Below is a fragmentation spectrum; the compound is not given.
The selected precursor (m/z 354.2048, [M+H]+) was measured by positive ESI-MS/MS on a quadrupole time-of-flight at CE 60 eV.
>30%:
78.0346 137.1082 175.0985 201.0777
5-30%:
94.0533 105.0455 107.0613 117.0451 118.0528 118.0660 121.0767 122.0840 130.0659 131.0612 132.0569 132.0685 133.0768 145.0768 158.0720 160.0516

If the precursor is [M+H]+, then M = 354.2048 - 1.0073 = 353.1975 Da.
Mass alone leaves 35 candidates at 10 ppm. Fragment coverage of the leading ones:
C15H24FN7O2 -0.1 ppm, 85%
C16H28N5O2P -1.5 ppm, 85%
C18H23N7O +3.2 ppm, 100%
C18H31N3S2 +4.5 ppm, 86%
C17H27N3O5 +6.9 ppm, 93%
C18H23N7O accounts for the largest share of fragment intensity and is selected (+3.2 ppm, RDBE 11).
Breaking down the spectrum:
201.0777 C10H9N4O+, loss of C8H15N3
175.0985 C9H11N4+, loss of C9H13N3O
160.0516 C8H6N3O+, loss of C10H18N4
158.0720 C9H8N3+, loss of C9H16N4O
137.1082 C8H13N2+, loss of C10H11N5O
107.0613 C6H7N2+, loss of C12H17N5O
105.0455 C6H5N2+, loss of C12H19N5O
94.0533 C5H6N2+, loss of C13H18N5O
78.0346 C5H4N+, loss of C13H20N6O
Substructure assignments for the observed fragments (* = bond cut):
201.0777 *C(=O)Nc1cc(C)nn1-c1ccccn1
175.0985 *Nc1cc(C)nn1-c1ccccn1
158.0720 *c1cc(C)nn1-c1ccccn1
137.1082 *CCc1c(C)nn(C)c1C
Structure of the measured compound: 3-[3-methyl-1-(pyridin-2-yl)-1H-pyrazol-5-yl]-1-[2-(1,3,5-trimethyl-1H-pyrazol-4-yl)ethyl]urea, C18H23N7O, c1ccnc(-n2nc(C)cc2NC(=O)NCCc2c(C)nn(C)c2C)c1.
